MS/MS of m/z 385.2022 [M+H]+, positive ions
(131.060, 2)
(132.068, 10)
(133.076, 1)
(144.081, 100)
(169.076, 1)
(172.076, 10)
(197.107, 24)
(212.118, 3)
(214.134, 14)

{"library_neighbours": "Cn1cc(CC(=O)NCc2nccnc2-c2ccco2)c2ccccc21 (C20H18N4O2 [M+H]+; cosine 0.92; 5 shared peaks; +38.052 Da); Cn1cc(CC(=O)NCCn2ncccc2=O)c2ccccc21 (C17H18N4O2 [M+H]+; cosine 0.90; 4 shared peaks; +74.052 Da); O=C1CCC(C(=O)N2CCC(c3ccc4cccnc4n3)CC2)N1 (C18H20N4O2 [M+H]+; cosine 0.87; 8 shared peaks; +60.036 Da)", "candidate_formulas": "C24H24N4O (-0.2 ppm), C15H30ClFN4O4 (+2.5 ppm), C13H26F6N4O2 (-2.8 ppm); 37 CHNOPSFCl formulas within 5 ppm", "formula": "C24H24N4O", "precursor_ion": "C24H25N4O+", "smiles": "Cn1cc(CC(=O)N2CCC(c3ccc4cccnc4n3)CC2)c2ccccc21", "instrument": "Orbitrap ID-X", "collision_energy": "60% (normalized)"}
